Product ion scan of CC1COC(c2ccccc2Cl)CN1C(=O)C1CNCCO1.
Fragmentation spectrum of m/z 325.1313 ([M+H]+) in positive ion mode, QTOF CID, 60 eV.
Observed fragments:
large, 30-100%: 86.0600 118.0656 119.0729 154.0423
medium, 5-30%: 91.0543 117.0579 103.0537 130.0658 125.0155 137.0157
small, 0-5%: 68.0488 102.0466 101.0384 144.0814 115.0531
